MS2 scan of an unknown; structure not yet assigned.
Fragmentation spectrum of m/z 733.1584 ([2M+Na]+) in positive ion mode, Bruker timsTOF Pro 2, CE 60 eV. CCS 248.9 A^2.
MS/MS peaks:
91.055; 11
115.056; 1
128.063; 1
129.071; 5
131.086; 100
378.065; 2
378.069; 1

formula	C17H16F3NO2S
smiles	O=S(=O)(NC(c1ccccc1)C1CC1)c1ccccc1C(F)(F)F
